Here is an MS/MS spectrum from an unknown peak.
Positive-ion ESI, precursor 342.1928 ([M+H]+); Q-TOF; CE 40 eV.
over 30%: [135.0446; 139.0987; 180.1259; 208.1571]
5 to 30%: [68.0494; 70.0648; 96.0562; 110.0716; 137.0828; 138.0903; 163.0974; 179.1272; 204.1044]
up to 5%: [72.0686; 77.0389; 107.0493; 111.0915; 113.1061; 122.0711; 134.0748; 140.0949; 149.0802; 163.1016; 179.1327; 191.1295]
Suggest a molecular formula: C18H23N5O2. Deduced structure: Cc1ccc(C(=O)N2CCC(N(C)Cc3nccc(N)n3)C2)c(O)c1.
